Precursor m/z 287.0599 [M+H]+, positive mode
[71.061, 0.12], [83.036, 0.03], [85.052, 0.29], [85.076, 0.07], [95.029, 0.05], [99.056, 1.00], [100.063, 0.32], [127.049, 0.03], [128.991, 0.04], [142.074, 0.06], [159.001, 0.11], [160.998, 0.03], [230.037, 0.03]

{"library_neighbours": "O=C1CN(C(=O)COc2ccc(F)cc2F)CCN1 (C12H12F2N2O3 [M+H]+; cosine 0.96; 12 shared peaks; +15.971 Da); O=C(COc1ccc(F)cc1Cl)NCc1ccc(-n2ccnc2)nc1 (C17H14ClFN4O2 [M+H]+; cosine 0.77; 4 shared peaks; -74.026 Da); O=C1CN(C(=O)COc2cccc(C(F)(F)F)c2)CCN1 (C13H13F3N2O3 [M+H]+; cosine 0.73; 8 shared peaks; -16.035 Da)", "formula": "C12H12ClFN2O3", "fragments": "159.001 C7H5ClFO+, 100.063 C4H8N2O+, 99.056 C4H7N2O+, 85.052 C4H7NO+, 71.061 C3H7N2+", "smiles": "Clc1cc(F)ccc1OCC(=O)N1CCNC(=O)C1", "name": "4-[2-(2-chloro-4-fluorophenoxy)acetyl]piperazin-2-one", "instrument": "Bruker timsTOF Pro 2", "collision_energy": "40 eV", "ccs": "163.3"}
